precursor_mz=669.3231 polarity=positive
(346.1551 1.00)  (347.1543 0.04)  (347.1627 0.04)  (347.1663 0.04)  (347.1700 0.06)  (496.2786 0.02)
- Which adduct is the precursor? [2M+Na]+
- Predicted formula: C16H25N3O2S
- Which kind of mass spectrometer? Bruker timsTOF Pro 2
- Which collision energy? 20/40/60 eV combined
